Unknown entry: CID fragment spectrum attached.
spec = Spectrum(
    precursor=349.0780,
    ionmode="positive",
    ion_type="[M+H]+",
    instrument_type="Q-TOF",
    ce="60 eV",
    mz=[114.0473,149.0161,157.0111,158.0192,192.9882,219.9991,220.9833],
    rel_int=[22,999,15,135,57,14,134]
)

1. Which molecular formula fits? C17H17ClN2O2S
2. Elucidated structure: CN1CC(NC(=O)c2csc(-c3ccc(Cl)cc3)c2)CCC1=O
